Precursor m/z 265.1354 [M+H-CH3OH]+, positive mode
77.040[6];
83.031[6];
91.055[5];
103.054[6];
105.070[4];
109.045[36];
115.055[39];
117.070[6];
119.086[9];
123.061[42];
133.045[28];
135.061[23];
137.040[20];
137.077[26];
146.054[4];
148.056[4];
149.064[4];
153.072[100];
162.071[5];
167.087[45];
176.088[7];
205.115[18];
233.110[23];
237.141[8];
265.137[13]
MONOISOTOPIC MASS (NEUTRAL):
296.1536
Predicted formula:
C15H21FN2O3
Annotated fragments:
233.110 C13H14FN2O+, 205.115 C12H14FN2+, 153.072 C9H10FO+, 137.040 C8H6FO+, 135.061 C9H8F+, 133.045 C9H6F+, 123.061 C8H8F+, 109.045 C7H6F+
What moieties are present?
lactam, methoxy, tertiary amine, benzene ring, piperazine, aryl fluoride
Structure, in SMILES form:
O(C)C(CN1CCNC(=O)C1c1ccc(F)cc1C)OC
Which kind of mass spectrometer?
Bruker timsTOF Pro 2
Collision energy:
stepped 20/40/60 eV
CCS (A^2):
165.9
